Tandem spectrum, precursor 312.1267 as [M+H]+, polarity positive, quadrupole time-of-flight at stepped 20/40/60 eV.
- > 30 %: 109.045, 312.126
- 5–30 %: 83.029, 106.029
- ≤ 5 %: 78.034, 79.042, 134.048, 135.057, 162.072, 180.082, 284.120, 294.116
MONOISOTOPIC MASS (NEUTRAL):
311.1182
Precursor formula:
C16H15FN5O+
Assign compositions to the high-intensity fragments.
109.045 C7H6F+, 106.029 C6H4NO+
m/z 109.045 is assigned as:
C7H6F+
Mass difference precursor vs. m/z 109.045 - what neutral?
C9H9N5O
Diagnostic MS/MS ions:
109.045 = fluorobenzyl
Which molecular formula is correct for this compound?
C16H14FN5O
RDBE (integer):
12
Moieties:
amide, benzene ring, pyridine, aryl fluoride
Structure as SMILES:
Cc1c(NC(=O)c2cccnc2)nnn1Cc1ccccc1F
What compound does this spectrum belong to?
N-{1-[(2-fluorophenyl)methyl]-5-methyl-1H-1,2,3-triazol-4-yl}pyridine-3-carboxamide
